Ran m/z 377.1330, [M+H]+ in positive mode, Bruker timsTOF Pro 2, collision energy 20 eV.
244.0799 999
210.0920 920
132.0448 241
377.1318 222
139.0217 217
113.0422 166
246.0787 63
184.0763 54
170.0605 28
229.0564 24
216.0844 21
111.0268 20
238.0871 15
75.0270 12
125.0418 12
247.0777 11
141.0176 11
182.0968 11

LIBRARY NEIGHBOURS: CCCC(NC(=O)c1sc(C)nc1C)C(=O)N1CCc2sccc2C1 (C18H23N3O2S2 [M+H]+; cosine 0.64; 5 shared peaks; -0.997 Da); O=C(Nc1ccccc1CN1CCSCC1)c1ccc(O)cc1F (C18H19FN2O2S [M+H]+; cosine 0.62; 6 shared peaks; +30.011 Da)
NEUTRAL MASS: 376.1245
FORMULA: C22H20N2O2S
FRAGMENTS: 246.0787 C16H10N2O+, 244.0799 C14H14NOS+, 210.0920 C14H12NO+, 139.0217 C7H7OS+, 132.0448 C8H6NO+, 113.0422 C6H9S+
GROUPS: amide; nitrile; benzene ring; thiophene
SMILES: Cc1cc(C(=O)Nc2ccccc2COc2ccc(CC#N)cc2)sc1C
